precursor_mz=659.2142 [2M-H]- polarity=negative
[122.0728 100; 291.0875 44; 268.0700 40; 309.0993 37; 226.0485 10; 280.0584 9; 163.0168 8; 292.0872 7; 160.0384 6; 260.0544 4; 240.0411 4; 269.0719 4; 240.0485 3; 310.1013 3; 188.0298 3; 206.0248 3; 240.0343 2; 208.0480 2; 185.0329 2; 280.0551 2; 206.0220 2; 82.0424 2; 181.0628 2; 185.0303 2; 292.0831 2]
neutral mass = 330.1104
formula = C14H14F4N4O
precursor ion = C28H27F8N8O2-
rdbe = 8
smiles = CCC(NC(=O)c1cccc(C(F)(F)F)c1F)c1nc(C)n[nH]1
instrument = Bruker timsTOF Pro 2
collision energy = 60 eV
ccs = 235.5
